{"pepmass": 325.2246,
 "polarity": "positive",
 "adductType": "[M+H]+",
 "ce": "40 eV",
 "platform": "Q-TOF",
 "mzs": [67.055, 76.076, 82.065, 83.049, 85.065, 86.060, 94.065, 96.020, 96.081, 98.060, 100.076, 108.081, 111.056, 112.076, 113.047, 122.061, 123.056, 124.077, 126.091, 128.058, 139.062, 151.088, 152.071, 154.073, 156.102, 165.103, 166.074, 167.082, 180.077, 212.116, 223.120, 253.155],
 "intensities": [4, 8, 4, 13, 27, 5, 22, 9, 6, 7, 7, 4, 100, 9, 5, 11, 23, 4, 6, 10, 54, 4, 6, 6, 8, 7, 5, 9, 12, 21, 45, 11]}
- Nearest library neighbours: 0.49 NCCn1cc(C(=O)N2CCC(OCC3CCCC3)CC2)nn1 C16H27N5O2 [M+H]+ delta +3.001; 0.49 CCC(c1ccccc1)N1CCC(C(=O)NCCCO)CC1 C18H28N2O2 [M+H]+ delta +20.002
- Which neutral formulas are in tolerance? C9H28N10OS (+1.5 ppm), C16H28N4O3 (+3.6 ppm), C14H25FN8 (-4.0 ppm), C15H32O7 (+7.8 ppm); 17 CHNOPSFCl formulas within 10 ppm
- From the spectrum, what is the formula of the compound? C16H28N4O3
- SMILES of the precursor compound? CCC(CC)N(CCOC)C(=O)c1cn(C2CCOCC2)nn1
